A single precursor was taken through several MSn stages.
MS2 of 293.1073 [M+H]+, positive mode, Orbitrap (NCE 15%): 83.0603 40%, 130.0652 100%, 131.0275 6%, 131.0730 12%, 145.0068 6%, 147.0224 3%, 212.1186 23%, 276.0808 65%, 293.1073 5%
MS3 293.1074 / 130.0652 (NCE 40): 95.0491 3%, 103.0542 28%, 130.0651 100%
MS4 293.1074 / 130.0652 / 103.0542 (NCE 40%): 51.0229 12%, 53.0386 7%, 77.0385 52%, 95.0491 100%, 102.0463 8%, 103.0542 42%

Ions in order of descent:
C13H17N4O2S+, minus C4H9N3O2S gives C9H8N+, minus CHN gives C8H7+
- MolecularFormula: C13H16N4O2S
- Deduced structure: Cn1cnc(S(=O)(=O)NC2Cc3ccccc3C2N)c1
